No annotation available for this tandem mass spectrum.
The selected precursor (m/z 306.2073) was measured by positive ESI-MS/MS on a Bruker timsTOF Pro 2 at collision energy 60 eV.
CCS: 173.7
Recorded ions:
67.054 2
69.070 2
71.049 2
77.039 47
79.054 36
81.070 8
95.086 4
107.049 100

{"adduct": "[M+H]+", "formula": "C18H27NO3", "groups": "amide; phenol; benzene ring", "smiles": "CC(C)(C)C1OCCCC1CNC(=O)Cc1ccccc1O", "name": "N-[(2-tert-butyloxan-3-yl)methyl]-2-(2-hydroxyphenyl)acetamide"}
